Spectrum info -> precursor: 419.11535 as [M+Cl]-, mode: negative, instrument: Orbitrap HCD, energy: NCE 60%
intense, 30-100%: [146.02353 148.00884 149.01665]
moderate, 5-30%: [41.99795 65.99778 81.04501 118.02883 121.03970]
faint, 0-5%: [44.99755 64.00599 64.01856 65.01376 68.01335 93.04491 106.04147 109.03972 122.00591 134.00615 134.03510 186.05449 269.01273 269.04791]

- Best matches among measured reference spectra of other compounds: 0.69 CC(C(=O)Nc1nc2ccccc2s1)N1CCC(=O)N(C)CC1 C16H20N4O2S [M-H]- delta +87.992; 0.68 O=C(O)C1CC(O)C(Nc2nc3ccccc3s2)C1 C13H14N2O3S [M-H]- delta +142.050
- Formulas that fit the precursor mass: C14H26FN2O7P (-0.6 ppm), C16H24N4O5S (-2.1 ppm), C24H20N2O3 (-3.8 ppm), C13H26Cl2N6O3 (+4.2 ppm); 55 CHNOPSFCl formulas within 5 ppm
- Elemental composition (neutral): C24H20N2O3
- What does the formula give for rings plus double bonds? 16
- Candidate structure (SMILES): CCOc1cccc2cc(C(N)=O)c(=Nc3ccc(-c4ccccc4)cc3)oc12
